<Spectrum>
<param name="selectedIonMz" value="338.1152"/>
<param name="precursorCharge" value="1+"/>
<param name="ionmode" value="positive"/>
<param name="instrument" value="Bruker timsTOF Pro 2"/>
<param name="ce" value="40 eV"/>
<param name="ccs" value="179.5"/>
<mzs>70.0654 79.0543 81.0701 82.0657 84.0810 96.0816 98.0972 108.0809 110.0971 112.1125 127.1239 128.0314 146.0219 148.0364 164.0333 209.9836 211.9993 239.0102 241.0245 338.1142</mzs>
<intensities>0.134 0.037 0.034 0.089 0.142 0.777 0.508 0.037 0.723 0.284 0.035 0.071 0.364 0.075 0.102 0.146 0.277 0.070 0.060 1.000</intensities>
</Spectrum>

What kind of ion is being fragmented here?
[M+H]+
Candidate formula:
C13H18F3N3O2S
Name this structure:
N-[(1-methylpiperidin-3-yl)methyl]-6-(trifluoromethyl)pyridine-3-sulfonamide
Report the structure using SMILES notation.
CN1CCCC(CNS(=O)(=O)c2ccc(C(F)(F)F)nc2)C1
